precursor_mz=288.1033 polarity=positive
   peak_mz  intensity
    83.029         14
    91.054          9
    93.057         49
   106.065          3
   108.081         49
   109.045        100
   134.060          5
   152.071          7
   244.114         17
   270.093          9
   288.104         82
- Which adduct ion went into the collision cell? [M+H]+
- Possible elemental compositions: C16H14FNO3 (+0.9 ppm), C9H14FN7OS (-1.5 ppm), C10H16F3NO5 (-7.1 ppm), C14H11F2N5 (-7.8 ppm), C9H17N7S2 (-9.3 ppm); 34 CHNOPSFCl formulas within 10 ppm
- Top-ranked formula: C16H14FNO3
- Main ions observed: 109.045 C7H6F+; 108.081 C7H10N+; 93.057 C6H7N+
- Annotated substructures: carboxylic acid, amide, benzene ring, aryl fluoride
- Structure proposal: Cc1cc(C(=O)O)ccc1NC(=O)Cc1ccccc1F
- Which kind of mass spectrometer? Bruker timsTOF Pro 2
- Energy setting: stepped 20/40/60 eV
- CCS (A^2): 165.7
